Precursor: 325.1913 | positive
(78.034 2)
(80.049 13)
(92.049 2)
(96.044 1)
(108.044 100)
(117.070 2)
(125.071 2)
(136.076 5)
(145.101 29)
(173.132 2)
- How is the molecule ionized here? [M+H]+
- Computed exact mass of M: 324.1838
- what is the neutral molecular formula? C20H24N2O2
- How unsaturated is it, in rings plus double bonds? 10
- Connectivity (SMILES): CCOc1ncccc1CNC(=O)Cc1ccc2c(c1)CCCC2
- Which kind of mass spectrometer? Bruker timsTOF Pro 2
- Which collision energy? 40 eV
- CCS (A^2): 182.1
